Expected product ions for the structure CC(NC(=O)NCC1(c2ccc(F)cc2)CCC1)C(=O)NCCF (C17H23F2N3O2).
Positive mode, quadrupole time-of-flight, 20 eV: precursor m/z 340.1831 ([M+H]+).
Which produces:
m/z 135.0934 intensidad 100 | m/z 249.1392 intensidad 5 | m/z 277.1357 intensidad 13
Collision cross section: 173.2
